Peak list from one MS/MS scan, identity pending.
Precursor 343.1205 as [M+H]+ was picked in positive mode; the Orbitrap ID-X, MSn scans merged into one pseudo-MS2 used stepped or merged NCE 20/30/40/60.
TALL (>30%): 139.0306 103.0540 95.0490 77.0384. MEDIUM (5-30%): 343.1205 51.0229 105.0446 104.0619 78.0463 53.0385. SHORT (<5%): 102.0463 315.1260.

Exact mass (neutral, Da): 342.1135
The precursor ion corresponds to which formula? C19H20ClN2O2+
Annotate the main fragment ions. 139.0306 C8H8Cl+; 104.0619 C8H8+; 103.0540 C8H7+; 77.0384 C6H5+; 51.0229 C4H3+
What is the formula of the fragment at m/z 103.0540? C8H7+
The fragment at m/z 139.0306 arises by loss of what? C11H12N2O2
Do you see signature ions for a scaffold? 77.0384 = phenyl
Formula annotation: C19H19ClN2O2
Rings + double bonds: 11
Present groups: imide; secondary amine; benzene ring; aryl chloride
What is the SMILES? Cc1ccc(N2C(=O)CC(NCCc3ccc(Cl)cc3)C2=O)cc1
